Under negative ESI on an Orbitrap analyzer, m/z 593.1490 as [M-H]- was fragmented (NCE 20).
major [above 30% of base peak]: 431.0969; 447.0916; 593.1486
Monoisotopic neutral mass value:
594.1585
Molecular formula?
C27H30O15
Ontology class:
Flavonoid glycosides
What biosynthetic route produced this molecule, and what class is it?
Shikimates and Phenylpropanoids / Flavonoids
Best-matching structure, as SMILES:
c12cc(OC3OC(C)C(O)C(O)C3O)cc(O)c1c(=O)c(OC1OC(CO)C(O)C(O)C1O)c(-c1ccc(O)cc1)o2
What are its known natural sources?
Vicia faba, Arabidopsis thaliana, Sinocrassula indica, among others
